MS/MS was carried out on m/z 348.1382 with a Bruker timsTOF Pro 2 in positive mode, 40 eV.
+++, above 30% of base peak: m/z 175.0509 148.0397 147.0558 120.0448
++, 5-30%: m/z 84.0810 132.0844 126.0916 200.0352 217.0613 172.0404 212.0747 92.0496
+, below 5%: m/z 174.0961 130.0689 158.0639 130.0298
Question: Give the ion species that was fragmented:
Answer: [M+H]+
Question: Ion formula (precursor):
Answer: C17H22N3O3S+
Question: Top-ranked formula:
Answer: C17H21N3O3S
Question: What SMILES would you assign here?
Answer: N1(C(=O)CC2NC(=O)c3ccccc3NC2=O)CCC(SC)CC1
Question: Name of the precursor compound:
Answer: (3S)-3-{2-[4-(methylsulfanyl)piperidin-1-yl]-2-oxoethyl}-2,3,4,5-tetrahydro-1H-1,4-benzodiazepine-2,5-dione
